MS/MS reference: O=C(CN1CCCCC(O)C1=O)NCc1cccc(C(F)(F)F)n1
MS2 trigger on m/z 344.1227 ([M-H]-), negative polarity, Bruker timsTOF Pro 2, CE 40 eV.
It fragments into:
LOW ABUNDANCE: [124.0774	203.0439 [C8H6F3N2O-]	258.0859 [C11H11F3N3O-]	188.0346]
LESS ABUNDANT: [201.0285 [C8H4F3N2O-]	314.1129 [C14H15F3N3O2-]	126.0155 [C6H2F2N-]	128.0713 [C6H10NO2-]	161.0329	100.0759 [C5H10NO-]	148.0363	128.0324]
ABUNDANT: [298.1172 [C14H15F3N3O-]	160.0379 [C7H5F3N-]	175.0482 [C7H6F3N2-]	146.0223 [C6H3F3N-]	155.0421 [C7H5F2N2-]	316.1287 [C14H17F3N3O2-]	232.0700 [C9H9F3N3O-]]
Collision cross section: 188.4
